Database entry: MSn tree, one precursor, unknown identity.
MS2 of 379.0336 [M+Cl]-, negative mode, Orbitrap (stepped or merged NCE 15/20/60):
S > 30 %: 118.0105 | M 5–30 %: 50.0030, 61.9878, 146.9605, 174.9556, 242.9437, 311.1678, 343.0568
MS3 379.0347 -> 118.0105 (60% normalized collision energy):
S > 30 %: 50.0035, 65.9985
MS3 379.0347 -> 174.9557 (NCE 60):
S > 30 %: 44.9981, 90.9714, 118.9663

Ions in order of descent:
C14H14ClF2N2O4S- -(C10H12ClNO3S)-> C4H2F2NO-
1. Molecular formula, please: C14H14F2N2O4S
2. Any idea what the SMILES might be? O=S(=O)(NCc1cc(C(F)F)on1)c1ccc2c(c1)CCCO2
